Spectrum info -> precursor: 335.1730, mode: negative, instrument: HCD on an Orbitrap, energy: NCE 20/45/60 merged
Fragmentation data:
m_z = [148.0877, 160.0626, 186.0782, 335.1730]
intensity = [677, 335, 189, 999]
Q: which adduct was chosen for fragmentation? [M-H]-. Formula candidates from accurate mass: C16H30ClFN2S (+0.2 ppm), C17H20N8 (-2.4 ppm), C16H32O3S2 (+2.9 ppm); 14 CHNOPSFCl formulas within 5 ppm. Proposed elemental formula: C17H20N8. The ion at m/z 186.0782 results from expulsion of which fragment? C8H11N3. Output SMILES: Cc1nc2c(c(N3CCN(c4ncnc5nc[nH]c45)CC3)n1)CCC2.
